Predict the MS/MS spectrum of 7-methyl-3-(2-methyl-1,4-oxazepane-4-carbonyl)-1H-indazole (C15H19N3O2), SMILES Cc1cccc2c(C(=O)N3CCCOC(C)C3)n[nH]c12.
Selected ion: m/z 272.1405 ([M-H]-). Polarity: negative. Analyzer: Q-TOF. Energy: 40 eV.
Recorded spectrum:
130.042 ... 10 / 130.054 ... 5 / 131.062 ... 100 / 171.092 ... 10 / 198.067 ... 5 / 214.098 ... 4
Ion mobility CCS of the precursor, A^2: 166.8
